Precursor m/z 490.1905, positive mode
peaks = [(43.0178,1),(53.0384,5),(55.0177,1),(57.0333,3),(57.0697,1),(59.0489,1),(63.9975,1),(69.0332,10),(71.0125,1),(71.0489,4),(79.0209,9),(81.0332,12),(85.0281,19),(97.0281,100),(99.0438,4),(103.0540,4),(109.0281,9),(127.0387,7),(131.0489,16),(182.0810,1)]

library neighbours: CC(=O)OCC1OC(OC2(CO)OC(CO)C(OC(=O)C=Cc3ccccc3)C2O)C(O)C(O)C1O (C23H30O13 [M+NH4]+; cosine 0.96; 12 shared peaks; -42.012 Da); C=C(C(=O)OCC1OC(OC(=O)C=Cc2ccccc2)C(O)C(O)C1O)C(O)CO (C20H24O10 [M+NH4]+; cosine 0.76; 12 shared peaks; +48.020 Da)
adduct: [M+NH4]+
formula: C21H28O12
precursor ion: C21H32NO12+
fragments: 131.0489 C9H7O+, 97.0281 C5H5O2+, 85.0281 C4H5O2+, 81.0332 C5H5O+, 69.0332 C4H5O+
class: Phenylpropanoids and polyketides > Cinnamic acids and derivatives > Cinnamic acid esters
groups: ester; alcohol; glycoside; benzene ring
smiles: OCC1OC(OC2(CO)OC(CO)C(OC(=O)C=Cc3ccccc3)C2O)C(O)C(O)C1O
instrument: Orbitrap ID-X
collision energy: NCE 60
